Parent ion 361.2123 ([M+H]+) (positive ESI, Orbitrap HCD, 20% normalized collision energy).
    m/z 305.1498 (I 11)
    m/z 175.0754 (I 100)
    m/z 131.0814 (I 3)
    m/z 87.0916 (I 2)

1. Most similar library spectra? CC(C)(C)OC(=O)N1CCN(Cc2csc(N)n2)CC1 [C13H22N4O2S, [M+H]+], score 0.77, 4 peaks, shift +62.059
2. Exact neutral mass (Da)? 360.2049
3. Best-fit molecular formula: C20H28N2O4
4. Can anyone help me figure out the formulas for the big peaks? 305.1498 C16H21N2O4+; 175.0754 C11H11O2+
5. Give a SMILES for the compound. Cc1ccc(C(=O)CCC(=O)N2CCN(C(=O)OC(C)(C)C)CC2)cc1
